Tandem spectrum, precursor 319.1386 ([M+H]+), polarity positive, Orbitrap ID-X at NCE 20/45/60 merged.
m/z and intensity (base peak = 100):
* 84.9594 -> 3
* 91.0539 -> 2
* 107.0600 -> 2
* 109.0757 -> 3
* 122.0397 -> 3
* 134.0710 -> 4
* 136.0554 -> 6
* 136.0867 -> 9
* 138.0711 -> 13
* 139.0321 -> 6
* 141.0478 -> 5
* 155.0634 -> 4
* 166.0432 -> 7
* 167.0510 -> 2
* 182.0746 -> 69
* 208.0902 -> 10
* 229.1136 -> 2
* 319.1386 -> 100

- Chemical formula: C16H19FN4S
- Which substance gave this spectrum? 4-[4-(4-fluorophenyl)piperazin-1-yl]-5-methyl-2-(methylsulfanyl)pyrimidine
- Which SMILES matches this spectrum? CSc1ncc(C)c(N2CCN(c3ccc(F)cc3)CC2)n1
